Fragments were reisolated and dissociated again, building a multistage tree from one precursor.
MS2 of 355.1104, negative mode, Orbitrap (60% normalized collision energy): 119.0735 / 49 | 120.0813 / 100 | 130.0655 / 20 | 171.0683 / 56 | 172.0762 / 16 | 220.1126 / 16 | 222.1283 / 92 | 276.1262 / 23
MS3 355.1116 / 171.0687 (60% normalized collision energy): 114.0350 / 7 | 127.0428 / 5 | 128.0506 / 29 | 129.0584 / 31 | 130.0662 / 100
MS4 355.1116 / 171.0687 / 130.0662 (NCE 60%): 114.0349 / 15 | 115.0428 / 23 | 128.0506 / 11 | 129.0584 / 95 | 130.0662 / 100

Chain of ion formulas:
C19H19N2O3S-, minus C8H10NO2S gives C11H9NO-, minus C2HO gives C9H8N-
{"adduct": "[M-H]-", "formula": "C19H20N2O3S", "smiles": "Cc1cc(C)cc(NS(=O)(=O)c2ccc(-c3c(C)noc3C)cc2)c1", "name": "4-(3,5-DIMETHYL-1,2-OXAZOL-4-YL)-N-(3,5-DIMETHYLPHENYL)BENZENE-1-SULFONAMIDE"}
